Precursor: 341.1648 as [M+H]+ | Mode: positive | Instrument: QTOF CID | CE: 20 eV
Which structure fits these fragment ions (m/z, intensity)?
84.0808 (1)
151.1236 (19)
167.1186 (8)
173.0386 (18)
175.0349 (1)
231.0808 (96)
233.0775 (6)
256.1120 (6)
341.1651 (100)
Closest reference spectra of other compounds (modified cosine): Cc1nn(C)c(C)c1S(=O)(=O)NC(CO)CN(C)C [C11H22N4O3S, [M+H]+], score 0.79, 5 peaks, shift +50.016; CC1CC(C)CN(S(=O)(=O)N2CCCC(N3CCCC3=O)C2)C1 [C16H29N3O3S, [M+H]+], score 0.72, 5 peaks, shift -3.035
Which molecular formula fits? C15H24N4O3S
Any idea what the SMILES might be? Cc1nn(C)c(C)c1S(=O)(=O)N1CCCC(N2CCCC2=O)C1
